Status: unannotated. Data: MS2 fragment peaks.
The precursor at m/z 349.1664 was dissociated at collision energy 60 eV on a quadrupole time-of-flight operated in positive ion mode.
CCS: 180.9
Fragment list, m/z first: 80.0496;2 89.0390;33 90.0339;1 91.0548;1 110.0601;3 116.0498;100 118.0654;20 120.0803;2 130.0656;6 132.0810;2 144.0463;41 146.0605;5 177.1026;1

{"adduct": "[M+H]+", "neutral_mass": "348.1586", "precursor_ion": "C20H21N4O2+", "fragments": "144.0463 C9H6NO+, 116.0498 C8H6N+, 89.0390 C7H5+", "formula": "C20H20N4O2", "rdbe": "13", "groups": "amide, lactam, nitrile, benzene ring, pyridine", "smiles": "CN1C(=O)CC(CNC(=O)c2cccc(CC#N)c2)C1c1cccnc1"}
